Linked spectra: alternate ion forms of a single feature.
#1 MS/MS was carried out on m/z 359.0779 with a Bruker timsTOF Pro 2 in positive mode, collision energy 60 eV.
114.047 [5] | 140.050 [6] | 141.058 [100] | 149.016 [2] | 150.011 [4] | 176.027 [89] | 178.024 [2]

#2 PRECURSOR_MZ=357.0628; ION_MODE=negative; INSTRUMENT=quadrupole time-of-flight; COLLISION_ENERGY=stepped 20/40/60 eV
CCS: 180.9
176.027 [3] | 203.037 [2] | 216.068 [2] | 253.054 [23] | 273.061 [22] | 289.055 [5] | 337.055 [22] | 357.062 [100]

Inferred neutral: 358.0706 from 359.0779 as [M+H]+; 358.0701 from 357.0628 as [M-H]-
Q: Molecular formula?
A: C16H14ClF3N2O2
Q: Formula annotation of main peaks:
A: from the [M-H]- precursor, 337.055 C16H12ClF2N2O2-; 289.055 C15H11ClFN2O-; 273.061 C15H11ClFN2-; 253.054 C15H10ClN2-; 176.027 C10H7ClN-
Q: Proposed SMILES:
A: O=C(O)C1CN(Cc2ccc(Cl)c3cccnc23)CC1C(F)(F)F
Q: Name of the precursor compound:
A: (3S,4S)-1-[(5-chloroquinolin-8-yl)methyl]-4-(trifluoromethyl)pyrrolidine-3-carboxylic acid
